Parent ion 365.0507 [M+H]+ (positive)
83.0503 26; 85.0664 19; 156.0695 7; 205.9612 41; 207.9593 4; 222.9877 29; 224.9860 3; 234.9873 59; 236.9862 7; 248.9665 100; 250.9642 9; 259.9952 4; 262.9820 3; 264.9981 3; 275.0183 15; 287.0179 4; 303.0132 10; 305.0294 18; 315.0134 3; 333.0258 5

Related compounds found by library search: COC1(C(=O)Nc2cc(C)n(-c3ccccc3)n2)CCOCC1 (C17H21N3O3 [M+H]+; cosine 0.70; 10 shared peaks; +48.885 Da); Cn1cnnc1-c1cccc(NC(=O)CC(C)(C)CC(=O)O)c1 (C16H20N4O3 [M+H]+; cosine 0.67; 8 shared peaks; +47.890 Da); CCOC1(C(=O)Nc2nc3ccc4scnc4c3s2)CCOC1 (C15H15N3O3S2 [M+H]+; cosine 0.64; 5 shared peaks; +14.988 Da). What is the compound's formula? C16H17BrN2O3. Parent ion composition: C16H18BrN2O3+. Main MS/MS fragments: 248.9665 C10H6BrN2O+; 234.9873 C10H8BrN2+; 205.9612 C9H5BrN+. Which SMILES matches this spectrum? COC(C(=O)Nc1nccc2cc(Br)ccc12)C1CCOC1. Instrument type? Bruker timsTOF Pro 2. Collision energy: 40 eV.
